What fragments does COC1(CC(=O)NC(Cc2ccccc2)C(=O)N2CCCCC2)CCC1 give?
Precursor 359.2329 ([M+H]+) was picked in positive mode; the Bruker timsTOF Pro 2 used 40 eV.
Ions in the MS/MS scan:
85.065:18[C5H9O+] 86.097:40[C5H12N+] 91.055:3[C7H7+] 95.050:3[C6H7O+] 103.055:4[C8H7+] 112.077:2[C6H10NO+] 120.081:100[C8H10N+] 127.076:4[C7H11O2+] 146.060:4[C9H8NO+] 172.113:3[C12H14N+] 214.124:9[C14H16NO+]
